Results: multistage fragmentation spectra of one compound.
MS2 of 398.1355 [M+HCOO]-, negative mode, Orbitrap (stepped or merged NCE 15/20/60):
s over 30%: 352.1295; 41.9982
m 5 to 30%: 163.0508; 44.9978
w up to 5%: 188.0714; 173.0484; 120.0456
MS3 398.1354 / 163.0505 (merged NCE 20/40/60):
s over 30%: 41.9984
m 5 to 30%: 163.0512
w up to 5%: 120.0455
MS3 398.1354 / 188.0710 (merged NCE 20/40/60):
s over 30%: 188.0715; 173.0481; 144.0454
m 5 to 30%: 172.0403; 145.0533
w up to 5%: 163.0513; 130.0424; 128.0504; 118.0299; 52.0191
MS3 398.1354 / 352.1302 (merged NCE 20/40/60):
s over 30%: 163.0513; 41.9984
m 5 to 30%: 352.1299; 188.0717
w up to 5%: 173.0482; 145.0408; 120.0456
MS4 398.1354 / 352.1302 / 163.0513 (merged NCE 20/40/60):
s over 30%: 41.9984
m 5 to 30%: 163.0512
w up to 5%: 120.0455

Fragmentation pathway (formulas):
C20H20N3O6-, minus C12H13NO4 gives C8H7N2O2-
C20H20N3O6-, minus C9H10N2O4 gives C11H10NO2-
C20H20N3O6-, minus CH2O2 gives C19H18N3O4-, minus C11H11NO2 gives C8H7N2O2-
FORMULA	C19H19N3O4
SMILES	COc1cccc(N2CC(NC(=O)c3cccc(C(N)=O)c3)CC2=O)c1
